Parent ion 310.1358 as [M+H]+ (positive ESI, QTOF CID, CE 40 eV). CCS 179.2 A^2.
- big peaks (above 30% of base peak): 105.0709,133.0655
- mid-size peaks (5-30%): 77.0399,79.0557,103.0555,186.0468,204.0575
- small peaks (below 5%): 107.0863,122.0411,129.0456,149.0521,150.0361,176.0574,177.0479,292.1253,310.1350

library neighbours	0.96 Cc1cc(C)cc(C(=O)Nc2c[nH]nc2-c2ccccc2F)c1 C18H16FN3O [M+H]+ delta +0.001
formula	C18H16FN3O
precursor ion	C18H17FN3O+
smiles	Cc1cccc(C(=O)Nc2c[nH]nc2-c2ccccc2F)c1C
